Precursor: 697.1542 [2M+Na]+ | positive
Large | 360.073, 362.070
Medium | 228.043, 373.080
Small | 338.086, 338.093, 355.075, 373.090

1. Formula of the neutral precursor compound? C15H16ClN3O4
2. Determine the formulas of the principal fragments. 228.043 C10H11ClNO3+
3. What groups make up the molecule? amide, morpholine, furan, aryl chloride
4. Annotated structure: CC1OCCN(C(=O)c2ccoc2Cl)C1c1nc(C2CC2)no1
5. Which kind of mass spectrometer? Bruker timsTOF Pro 2
6. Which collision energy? 40 eV
7. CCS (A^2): 247.4
